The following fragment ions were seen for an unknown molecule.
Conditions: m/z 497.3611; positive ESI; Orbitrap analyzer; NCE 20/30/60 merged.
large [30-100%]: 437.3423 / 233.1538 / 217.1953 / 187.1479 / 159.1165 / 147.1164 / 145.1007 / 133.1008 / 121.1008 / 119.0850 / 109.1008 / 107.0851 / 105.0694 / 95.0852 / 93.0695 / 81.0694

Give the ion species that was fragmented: [M+H-H2O]+. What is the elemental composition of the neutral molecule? C32H50O5. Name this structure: 3-O-acetyl-11-hydroxy-beta-boswellic acid. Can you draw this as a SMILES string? CC(=O)OC1CCC2(C)C(CCC3(C)C2C(O)C=C2C4C(C)C(C)CCC4(C)CCC23C)C1(C)C(=O)O. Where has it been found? Boswellia sacra.
